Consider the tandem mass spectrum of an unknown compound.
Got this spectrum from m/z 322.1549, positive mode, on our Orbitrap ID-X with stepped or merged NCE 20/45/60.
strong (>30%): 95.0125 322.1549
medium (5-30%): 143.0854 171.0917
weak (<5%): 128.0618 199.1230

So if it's [M+H]+, the molecule itself is 322.1549 - 1.0073 = 321.1476 Da.
Filtering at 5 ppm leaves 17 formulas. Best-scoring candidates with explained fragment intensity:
C19H19N3O2 -0.3 ppm, 100%
C10H21FN7O2P -0.7 ppm, 100%
C9H17F2N9O2 +0.9 ppm, 100%
C11H23N5O4S +1.7 ppm, 71%
C16H20FN3O3 -3.9 ppm, 100%
Tie-break: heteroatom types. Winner C19H19N3O2 (-0.3 ppm, RDBE 12); runner-up C9H17F2N9O2 needs more element kinds.
MS2 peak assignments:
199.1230 C13H15N2+, loss of C6H5NO2
171.0917 C11H11N2+, loss of C8H9NO2
95.0125 C5H3O2+, loss of C14H17N3
Substructures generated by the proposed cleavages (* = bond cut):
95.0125 *C(=O)c1ccoc1
It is 3-furyl[2-(3-methylphenyl)-7,8-dihydro-4H-pyrazolo[1,5-a][1,4]diazepin-5(6H)-yl]methanone, C19H19N3O2; SMILES string Cc1cccc(-c2cc3n(n2)CCCN(C(=O)c2ccoc2)C3)c1.
